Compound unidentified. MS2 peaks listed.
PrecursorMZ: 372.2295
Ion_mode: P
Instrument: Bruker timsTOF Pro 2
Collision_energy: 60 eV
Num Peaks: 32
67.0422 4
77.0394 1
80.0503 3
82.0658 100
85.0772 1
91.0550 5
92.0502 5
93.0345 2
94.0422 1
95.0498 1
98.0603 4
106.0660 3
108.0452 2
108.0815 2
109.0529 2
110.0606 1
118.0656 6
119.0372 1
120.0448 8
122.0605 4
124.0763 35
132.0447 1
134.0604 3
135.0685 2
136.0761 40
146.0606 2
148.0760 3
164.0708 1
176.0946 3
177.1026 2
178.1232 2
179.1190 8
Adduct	[M+H]+
Formula	C21H29N3O3
Name	2-(3,5-dimethyl-1,2-oxazol-4-yl)-1-{4-[2-(propan-2-yloxy)phenyl]piperazin-1-yl}propan-1-one
Smiles	N1(C(=O)C(C)c2c(C)noc2C)CCN(c2ccccc2OC(C)C)CC1
